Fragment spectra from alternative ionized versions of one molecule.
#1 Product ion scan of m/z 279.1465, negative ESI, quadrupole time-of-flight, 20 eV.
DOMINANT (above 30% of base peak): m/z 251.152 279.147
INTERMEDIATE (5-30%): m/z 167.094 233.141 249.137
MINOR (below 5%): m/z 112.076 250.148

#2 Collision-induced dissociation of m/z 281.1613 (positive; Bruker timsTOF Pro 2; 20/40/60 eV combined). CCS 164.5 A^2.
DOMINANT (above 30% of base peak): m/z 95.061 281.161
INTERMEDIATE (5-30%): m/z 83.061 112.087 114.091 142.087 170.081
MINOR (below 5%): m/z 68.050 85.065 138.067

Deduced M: 280.1538 from 279.1465 as [M-H]-, 280.1540 from 281.1613 as [M+H]+.
Formula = C13H20N4O3
Fragments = from the [M+H]+ precursor, 170.081 C8H12NO3+, 114.091 C6H12NO+, 112.087 C5H10N3+, 95.061 C5H7N2+, 83.061 C4H7N2+
Smiles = Cn1cncc1CNC(=O)CN1CCCCC(O)C1=O
Name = 2-(3-hydroxy-2-oxoazepan-1-yl)-N-[(1-methyl-1H-imidazol-5-yl)methyl]acetamide
